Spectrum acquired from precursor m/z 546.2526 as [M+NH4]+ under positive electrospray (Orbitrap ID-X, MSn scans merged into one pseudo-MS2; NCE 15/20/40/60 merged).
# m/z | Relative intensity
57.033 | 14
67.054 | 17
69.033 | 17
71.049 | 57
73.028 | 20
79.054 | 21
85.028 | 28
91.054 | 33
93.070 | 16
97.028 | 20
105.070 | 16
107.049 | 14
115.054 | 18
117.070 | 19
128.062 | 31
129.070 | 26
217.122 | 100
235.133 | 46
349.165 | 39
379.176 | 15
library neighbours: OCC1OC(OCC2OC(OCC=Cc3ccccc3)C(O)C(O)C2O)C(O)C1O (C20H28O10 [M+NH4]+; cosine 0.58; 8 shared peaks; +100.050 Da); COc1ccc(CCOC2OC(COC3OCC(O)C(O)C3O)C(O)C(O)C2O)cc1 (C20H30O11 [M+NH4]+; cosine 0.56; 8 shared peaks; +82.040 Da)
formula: C25H36O12
precursor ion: C25H40NO12+
rdbe: 8
smiles: OCC=CC#CC#CC=CCCC(CCO)OC1OC(CO)C(O)C(O)C1OC1OCC(O)C(O)C1O
name: Coreoside b
